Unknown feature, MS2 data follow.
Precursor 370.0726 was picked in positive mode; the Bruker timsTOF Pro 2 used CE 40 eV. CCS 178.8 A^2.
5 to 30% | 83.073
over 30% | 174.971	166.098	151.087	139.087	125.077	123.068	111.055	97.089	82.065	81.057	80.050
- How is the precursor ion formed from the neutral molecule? [M+H]+
- Molecular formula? C16H17Cl2N3O3
- Assigned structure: Cc1noc(C2CCCN(C(=O)COc3ccc(Cl)cc3Cl)C2)n1
